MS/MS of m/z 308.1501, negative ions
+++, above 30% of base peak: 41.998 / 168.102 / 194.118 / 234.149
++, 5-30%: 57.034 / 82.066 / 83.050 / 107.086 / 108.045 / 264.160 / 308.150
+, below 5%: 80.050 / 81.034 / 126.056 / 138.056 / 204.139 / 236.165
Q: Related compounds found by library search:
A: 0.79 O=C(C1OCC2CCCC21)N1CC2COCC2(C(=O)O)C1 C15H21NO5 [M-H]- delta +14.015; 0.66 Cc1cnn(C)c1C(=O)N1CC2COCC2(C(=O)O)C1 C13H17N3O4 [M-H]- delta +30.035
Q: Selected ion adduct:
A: [M-H]-
Q: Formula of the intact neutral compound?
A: C16H23NO5
Q: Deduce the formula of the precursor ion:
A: C16H22NO5-
Q: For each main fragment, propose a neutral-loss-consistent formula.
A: 264.160 C15H22NO3-, 234.149 C14H20NO2-, 194.118 C11H16NO2-, 168.102 C9H14NO2-, 83.050 C5H7O-, 82.066 C5H8N-, 57.034 C3H5O-, 41.998 CNO-
Q: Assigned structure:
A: O=C(O)C12COCC1CN(C(=O)C1(C3CC3)CCOCC1)C2
Q: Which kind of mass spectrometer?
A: Orbitrap ID-X
Q: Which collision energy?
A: 45% (normalized)
